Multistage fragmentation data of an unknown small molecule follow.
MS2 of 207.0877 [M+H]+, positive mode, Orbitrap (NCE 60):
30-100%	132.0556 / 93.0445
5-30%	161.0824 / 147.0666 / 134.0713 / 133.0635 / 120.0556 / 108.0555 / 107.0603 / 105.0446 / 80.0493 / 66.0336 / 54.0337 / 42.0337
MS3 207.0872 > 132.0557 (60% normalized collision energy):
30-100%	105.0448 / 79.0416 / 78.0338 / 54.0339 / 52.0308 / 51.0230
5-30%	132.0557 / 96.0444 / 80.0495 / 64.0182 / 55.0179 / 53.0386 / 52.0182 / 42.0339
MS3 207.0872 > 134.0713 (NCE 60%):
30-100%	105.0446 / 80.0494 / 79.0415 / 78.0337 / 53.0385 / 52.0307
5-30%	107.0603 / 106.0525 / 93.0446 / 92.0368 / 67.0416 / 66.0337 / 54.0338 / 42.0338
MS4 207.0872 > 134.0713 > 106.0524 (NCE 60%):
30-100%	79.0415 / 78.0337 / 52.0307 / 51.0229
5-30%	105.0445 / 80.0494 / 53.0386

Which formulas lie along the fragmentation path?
C9H11N4O2+ -(C2H5NO2)-> C7H6N3+
State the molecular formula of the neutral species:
C9H10N4O2
Suggested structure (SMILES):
Cn1cc(-c2ccn(CC(=O)O)n2)cn1
